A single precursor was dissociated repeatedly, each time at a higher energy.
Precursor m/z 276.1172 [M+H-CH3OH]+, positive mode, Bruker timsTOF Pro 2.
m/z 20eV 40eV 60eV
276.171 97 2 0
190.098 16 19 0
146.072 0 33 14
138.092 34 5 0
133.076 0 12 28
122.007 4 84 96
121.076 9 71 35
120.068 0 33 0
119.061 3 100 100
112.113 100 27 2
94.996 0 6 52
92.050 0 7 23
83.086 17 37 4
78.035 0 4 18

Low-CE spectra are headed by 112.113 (C7H14N+); high-CE spectra are headed by 119.061 (C7H7N2+).
Peak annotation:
138.092 C8H12NO+; 133.076 C8H9N2+; 122.007 C6H4NS+; 121.076 C7H9N2+; 120.068 C7H8N2+; 119.061 C7H7N2+; 112.113 C7H14N+; 94.996 C5H3S+
Based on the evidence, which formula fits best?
C15H21N3O2S
Structure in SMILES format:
COC1(C)CCCN(C(=O)NCc2ccc(C#N)s2)CC1
Library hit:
N-[(5-cyanothiophen-2-yl)methyl]-4-methoxy-4-methylazepane-1-carboxamide
